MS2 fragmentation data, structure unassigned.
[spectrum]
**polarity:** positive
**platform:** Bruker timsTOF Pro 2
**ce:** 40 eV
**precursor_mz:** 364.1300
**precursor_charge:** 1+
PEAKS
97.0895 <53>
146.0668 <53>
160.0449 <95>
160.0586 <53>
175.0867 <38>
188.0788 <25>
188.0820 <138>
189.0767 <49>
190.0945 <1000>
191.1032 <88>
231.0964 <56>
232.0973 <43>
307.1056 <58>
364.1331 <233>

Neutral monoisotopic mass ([M+Na]+): 364.1300 - 22.9892 = 341.1408 Da
Mass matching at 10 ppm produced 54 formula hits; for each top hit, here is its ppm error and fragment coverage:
C15H23N3O4S -0.4 ppm, 100%
C13H17F2N7O2 -1.2 ppm, 100%
C16H16FN7O +2.2 ppm, 100%
C14H26F2NO2PS +5.2 ppm, 100%
C15H20FN3O5 +6.1 ppm, 100%
On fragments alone C15H23N3O4S and C13H17F2N7O2 are a draw. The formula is C15H23N3O4S (-0.4 ppm, RDBE 6).
So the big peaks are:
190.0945 C8H13N3NaO+, loss of C7H10O3S
188.0820 C10H10N3O+, loss of C5H13NaO3S
97.0895 C6H11N+, loss of C9H12N2NaO4S
Likely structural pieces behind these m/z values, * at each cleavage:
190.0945 *N1CCCC(c2noc(C)n2)C1
So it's Cc1nc(C2CCCN(C(=O)CS(=O)(=O)C3CCCC3)C2)no1, which fits C15H23N3O4S.
